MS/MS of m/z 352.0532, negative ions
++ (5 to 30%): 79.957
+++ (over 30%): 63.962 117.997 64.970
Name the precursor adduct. [M-H]-. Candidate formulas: C15H16ClN3O3S (+1.1 ppm), C13H12FN5O4S (+3.0 ppm), C10H16ClF4N3O2S (+4.8 ppm); 63 CHNOPSFCl formulas within 5 ppm. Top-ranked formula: C15H16ClN3O3S. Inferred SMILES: Cc1ccc(Cl)cc1NC(=O)c1c2c(nn1C)CCS(=O)(=O)C2. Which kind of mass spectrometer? Orbitrap ID-X. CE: NCE 60.
